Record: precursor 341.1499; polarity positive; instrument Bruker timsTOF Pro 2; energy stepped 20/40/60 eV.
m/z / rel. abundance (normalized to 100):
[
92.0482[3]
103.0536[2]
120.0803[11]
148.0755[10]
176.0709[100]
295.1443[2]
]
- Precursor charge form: [M+H]+
- Which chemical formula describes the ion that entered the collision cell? C19H21N2O4+
- Suggest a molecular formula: C19H20N2O4
- Elucidated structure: c1cccc(CC(NC(=O)c2cccc(NC(=O)CC)c2)C(=O)O)c1
